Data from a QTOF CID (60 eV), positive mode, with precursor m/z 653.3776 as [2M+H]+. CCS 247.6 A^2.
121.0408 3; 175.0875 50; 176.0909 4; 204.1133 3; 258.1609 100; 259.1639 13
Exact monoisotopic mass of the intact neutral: 326.1855. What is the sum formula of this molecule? C17H22N6O. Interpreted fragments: 258.1609 C15H20N3O+; 175.0875 C10H11N2O+; 121.0408 C6H5N2O+. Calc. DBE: 10. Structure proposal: O=C(c1ccc(NCC2CC2)nc1)N1CCCC1Cn1ccnn1.
